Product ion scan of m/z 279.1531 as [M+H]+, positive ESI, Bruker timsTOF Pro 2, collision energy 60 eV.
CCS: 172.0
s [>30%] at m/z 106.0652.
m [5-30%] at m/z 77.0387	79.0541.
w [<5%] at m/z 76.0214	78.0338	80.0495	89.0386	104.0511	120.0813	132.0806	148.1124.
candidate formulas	C15H22N2OS (+1.9 ppm), C13H24FO3P (+4.0 ppm), C11H22N2O6 (-7.1 ppm), C17H23ClO (+7.5 ppm), C7H19ClN10 (-8.8 ppm); 18 CHNOPSFCl formulas within 10 ppm
formula	C15H22N2OS
fragments	106.0652 C7H8N+, 79.0541 C6H7+, 77.0387 C6H5+
diagnostic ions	77.0387 = phenyl
smiles	CC(C)Nc1ccc(CC(=O)N2CCSCC2)cc1
